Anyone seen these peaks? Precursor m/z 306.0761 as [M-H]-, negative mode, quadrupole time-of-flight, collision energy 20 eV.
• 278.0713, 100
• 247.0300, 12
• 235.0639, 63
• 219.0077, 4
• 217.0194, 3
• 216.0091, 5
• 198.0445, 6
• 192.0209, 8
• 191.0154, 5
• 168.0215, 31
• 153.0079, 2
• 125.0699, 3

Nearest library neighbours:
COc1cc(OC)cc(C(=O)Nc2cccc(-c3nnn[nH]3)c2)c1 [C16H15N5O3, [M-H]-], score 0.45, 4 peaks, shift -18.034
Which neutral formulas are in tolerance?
C13H14ClN5O2 (-0.7 ppm), C10H17N3O6S (-1.4 ppm), C13H19ClFNO2S (+8.0 ppm); 54 CHNOPSFCl formulas within 10 ppm
Composition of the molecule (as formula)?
C13H14ClN5O2
Main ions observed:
219.0077 C9H4ClN4O-, 168.0215 C8H7ClNO-
Structure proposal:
NCCn1cc(C(=O)NC2COc3c(Cl)cccc32)nn1
Which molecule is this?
1-(2-aminoethyl)-N-(7-chloro-2,3-dihydro-1-benzofuran-3-yl)-1H-1,2,3-triazole-4-carboxamide
